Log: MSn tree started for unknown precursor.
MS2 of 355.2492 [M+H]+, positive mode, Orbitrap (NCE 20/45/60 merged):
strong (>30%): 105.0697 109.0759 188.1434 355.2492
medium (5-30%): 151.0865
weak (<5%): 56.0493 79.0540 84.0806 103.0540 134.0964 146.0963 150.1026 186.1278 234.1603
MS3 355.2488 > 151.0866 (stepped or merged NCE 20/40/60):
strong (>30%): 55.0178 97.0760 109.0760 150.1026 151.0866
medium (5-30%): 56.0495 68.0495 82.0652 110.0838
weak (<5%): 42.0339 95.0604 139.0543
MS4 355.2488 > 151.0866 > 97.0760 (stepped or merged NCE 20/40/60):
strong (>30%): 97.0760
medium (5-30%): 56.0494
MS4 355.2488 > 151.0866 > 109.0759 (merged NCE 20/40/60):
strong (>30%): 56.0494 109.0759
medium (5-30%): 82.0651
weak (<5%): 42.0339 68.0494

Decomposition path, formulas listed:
C21H31N4O+ -(C13H20N2)-> C8H11N2O+ -(C3H2O)-> C5H9N2+
C21H31N4O+ -(C13H20N2)-> C8H11N2O+ -(C2H2O)-> C6H9N2+
Neutral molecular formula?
C21H30N4O
Q: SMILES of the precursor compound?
Cc1c(CCC(=O)NC2CCN(CCc3ccccc3)CC2)cnn1C
